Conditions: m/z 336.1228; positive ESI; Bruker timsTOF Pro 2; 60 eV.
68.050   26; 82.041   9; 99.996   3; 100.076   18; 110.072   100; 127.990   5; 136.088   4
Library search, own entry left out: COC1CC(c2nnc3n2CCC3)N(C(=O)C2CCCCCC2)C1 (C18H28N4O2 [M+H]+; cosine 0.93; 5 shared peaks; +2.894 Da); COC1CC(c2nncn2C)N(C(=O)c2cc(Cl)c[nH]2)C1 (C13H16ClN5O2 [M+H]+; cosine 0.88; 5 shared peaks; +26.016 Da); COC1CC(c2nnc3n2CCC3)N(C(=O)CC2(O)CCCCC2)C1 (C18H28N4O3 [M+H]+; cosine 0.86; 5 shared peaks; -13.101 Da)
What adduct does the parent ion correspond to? [M+H]+
Which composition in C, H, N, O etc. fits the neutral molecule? C15H18ClN5O2
Give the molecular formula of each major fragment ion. 110.072 C5H8N3+, 100.076 C5H10NO+, 68.050 C4H6N+
Which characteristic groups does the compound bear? amide, methoxy, pyrrolidine, aryl chloride
Proposed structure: C1CCn2c1nnc2C1CC(OC)CN1C(=O)c1cc(Cl)c[nH]1
What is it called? 4-chloro-2-[(2S,4R)-4-methoxy-2-{5H,6H,7H-pyrrolo[2,1-c][1,2,4]triazol-3-yl}pyrrolidine-1-carbonyl]-1H-pyrrole
